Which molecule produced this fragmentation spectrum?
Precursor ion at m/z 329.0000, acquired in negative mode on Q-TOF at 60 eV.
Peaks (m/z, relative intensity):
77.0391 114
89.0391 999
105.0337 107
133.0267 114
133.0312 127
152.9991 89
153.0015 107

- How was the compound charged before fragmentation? [M-H]-
- Neutral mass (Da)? 330.0077
- What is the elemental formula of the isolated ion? C12H10ClN2O5S-
- Determine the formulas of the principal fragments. 153.0015 C7H5O2S-, 105.0337 C7H5O-, 89.0391 C7H5-
- Identify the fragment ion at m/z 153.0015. C7H5O2S-
- If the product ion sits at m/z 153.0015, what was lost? C5H5ClN2O3
- Based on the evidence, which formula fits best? C12H11ClN2O5S
- Unsaturation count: 8
- What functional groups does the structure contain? carboxylic acid, sulfonamide, benzene ring, aryl chloride
- Annotation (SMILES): Cc1oncc1NS(=O)(=O)c1cc(Cl)c(C)c(C(=O)O)c1
